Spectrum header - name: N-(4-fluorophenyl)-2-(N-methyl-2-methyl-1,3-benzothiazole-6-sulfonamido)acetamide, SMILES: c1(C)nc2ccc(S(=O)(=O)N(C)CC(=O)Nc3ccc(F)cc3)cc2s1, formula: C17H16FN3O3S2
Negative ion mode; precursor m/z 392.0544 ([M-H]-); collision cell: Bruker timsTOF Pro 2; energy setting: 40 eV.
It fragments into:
peaks <- data.frame(mz_values = c(148.022, 164.019, 181.079, 202.017, 211.984, 241.007, 241.012),
  intensity_values = c(100, 20, 8, 6, 27, 17, 22),
  label = c("C8H6NS-", NA, "C9H10FN2O-", NA, "C8H6NO2S2-", NA, NA))
Ion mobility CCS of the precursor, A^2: 193.7
